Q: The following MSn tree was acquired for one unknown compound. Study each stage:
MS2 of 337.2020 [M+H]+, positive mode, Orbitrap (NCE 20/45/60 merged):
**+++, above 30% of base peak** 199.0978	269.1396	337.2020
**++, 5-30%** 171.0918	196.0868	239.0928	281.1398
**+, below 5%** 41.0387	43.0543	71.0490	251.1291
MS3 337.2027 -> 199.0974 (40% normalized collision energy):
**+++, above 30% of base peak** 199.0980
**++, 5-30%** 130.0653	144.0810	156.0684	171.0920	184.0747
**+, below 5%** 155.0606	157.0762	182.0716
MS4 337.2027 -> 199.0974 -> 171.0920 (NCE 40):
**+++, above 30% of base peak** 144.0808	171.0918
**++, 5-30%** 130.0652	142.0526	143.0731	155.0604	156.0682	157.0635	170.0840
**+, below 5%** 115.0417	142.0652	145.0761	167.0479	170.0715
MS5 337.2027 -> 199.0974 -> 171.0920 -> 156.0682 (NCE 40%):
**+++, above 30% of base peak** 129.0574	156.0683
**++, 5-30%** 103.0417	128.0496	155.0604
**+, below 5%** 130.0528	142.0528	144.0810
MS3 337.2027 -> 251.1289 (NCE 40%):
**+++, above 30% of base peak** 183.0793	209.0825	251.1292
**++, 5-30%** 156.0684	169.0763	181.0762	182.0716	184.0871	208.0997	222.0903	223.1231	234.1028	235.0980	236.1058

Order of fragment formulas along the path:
C20H25N4O+ -(C9H14O)-> C11H11N4+ -(N2)-> C11H11N2+ -(CH3)-> C10H8N2+
C20H25N4O+ -(C5H10O)-> C15H15N4+
Formula: C20H24N4O
Class: Quinolines and derivatives / Aminoquinolines and derivatives
Smiles: CCCc1nc(-c2cc3ccc(C)cc3nc2NC2CCCC2)no1
Name: N-cyclopentyl-7-methyl-3-(5-propyl-1,2,4-oxadiazol-3-yl)quinolin-2-amine
